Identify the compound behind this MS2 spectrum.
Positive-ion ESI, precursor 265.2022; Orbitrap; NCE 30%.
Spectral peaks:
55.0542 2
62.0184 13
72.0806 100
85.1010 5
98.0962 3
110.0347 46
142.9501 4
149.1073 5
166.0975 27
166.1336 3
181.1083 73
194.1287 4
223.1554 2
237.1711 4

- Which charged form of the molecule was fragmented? [M+H]+
- What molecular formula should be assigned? C14H24N4O
- Give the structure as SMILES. C1(C)CN(C(=O)Nc2ccnn2C(C)CC(C)C)C1
